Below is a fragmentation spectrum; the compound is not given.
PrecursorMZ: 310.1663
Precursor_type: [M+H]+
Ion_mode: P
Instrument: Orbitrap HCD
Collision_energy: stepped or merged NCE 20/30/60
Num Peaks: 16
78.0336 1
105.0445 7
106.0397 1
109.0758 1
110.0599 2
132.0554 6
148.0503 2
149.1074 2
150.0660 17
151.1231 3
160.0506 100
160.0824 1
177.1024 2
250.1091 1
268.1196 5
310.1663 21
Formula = C17H19N5O
Smiles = Cc1[nH]nc2ncc(C(=O)N(Cc3ccccn3)C(C)C)cc12
